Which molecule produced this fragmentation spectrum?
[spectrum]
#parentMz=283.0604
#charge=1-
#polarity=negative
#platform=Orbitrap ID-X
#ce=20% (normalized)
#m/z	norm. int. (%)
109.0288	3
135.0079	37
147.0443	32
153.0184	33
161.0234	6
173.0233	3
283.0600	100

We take [M-H]-, so the intact neutral weighs 283.0604 + 1.0073 = 284.0677 Da.
5 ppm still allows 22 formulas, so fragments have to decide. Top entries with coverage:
C11H13ClN4O3 +0.2 ppm, 71%
C10H13N4O4P +0.8 ppm, 100%
C14H14F2O2S -2.0 ppm, 100%
C9H9FN6O4 +2.6 ppm, 100%
C16H12O5 -2.8 ppm, 100%
Result: C16H12O5 (-2.8 ppm, RDBE 11). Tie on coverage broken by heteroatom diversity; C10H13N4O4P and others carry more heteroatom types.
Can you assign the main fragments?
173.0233 C10H5O3-, loss of C6H6O2
161.0234 C9H5O3-, loss of C7H6O2
147.0443 C9H7O2-, loss of C7H4O3
135.0079 C7H3O3-, loss of C9H8O2
Fragment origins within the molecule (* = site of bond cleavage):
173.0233 *C=C1COc2cc(O)ccc2C1=O
161.0234 *C(=O)C(*)=Cc1ccc(O)c(O)c1
147.0443 *CC(*)=Cc1ccc(O)c(O)c1
135.0079 *Oc1cc(O)ccc1C(*)=O
So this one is Sappanone a, C16H12O5, with SMILES O=C1C(=Cc2ccc(O)c(O)c2)COc2cc(O)ccc21.
Predicted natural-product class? Shikimates and Phenylpropanoids; Flavonoids; Aurones
